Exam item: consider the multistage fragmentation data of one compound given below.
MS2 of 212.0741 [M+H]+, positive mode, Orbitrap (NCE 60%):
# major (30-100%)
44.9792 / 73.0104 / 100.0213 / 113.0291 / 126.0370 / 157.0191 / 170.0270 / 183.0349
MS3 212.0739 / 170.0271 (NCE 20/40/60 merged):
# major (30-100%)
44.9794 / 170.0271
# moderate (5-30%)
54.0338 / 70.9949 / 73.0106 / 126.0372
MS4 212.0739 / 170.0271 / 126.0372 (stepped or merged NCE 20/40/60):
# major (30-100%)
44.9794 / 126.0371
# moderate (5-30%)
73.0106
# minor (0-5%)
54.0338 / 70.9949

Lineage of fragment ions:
C10H14NO2S+, minus C3H6 gives C7H8NO2S+, minus CO2 gives C6H8NS+
{"formula": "C10H13NO2S", "smiles": "Cc1nc(C2CCCC2)sc1C(=O)O"}
